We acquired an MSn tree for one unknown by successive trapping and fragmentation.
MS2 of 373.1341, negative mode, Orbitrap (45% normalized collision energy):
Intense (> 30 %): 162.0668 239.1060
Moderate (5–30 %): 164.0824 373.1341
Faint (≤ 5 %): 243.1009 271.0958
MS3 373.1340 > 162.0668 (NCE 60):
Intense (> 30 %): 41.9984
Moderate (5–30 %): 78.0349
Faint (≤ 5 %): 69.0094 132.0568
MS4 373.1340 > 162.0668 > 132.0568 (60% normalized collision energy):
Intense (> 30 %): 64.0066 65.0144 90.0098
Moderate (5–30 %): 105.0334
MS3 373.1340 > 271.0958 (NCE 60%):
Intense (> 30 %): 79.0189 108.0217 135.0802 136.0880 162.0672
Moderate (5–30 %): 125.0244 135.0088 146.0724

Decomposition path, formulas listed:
C18H21N4O3S- -(C10H13NO2S)-> C8H8N3O- -(CH2O)-> C7H6N3-
{"adduct": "[M-H]-", "formula": "C18H22N4O3S", "smiles": "Cc1c(NC(=O)c2ccc(S(=O)(=O)N3CCCC3)cc2)n[nH]c1C1CC1"}
